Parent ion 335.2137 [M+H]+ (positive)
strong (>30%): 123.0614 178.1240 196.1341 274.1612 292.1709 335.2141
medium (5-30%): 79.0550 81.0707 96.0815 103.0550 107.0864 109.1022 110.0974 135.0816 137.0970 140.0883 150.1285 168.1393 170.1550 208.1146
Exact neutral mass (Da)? 334.2057
Formula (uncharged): C19H27FN2O2
Can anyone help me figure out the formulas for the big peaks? 292.1709 C17H23FNO2+, 196.1341 C11H18NO2+, 123.0614 C8H8F+
Canonical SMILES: CN1CCC(C2OCCC2C(=O)NCCc2ccccc2F)CC1
Instrument: Bruker timsTOF Pro 2
Energy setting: 40 eV
Collision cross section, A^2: 176.5
